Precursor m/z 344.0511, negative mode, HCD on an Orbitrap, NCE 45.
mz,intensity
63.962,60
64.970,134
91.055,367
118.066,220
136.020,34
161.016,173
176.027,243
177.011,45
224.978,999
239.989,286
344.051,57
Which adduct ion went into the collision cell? [M-H]-. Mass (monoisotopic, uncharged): 345.0590. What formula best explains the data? C18H16ClNO2S. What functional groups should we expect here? sulfonamide, benzene ring, aryl chloride. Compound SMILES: O=S(=O)(NCCc1ccccc1)c1ccc(Cl)c2ccccc12.
